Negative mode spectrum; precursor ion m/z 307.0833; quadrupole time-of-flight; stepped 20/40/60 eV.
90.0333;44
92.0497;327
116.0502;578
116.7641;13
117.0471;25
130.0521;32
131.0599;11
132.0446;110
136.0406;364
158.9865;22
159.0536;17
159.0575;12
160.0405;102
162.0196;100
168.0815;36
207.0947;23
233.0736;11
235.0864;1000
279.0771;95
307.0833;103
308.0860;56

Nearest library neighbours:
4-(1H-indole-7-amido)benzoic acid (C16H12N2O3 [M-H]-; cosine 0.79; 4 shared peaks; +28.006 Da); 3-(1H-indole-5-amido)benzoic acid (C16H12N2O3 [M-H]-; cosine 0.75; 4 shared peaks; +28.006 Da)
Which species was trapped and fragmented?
[M-H]-
Monoisotopic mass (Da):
308.0909
Which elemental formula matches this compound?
C16H12N4O3
Structure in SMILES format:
O=C(O)c1cccc(NC(=O)c2cn(-c3ccccc3)nn2)c1
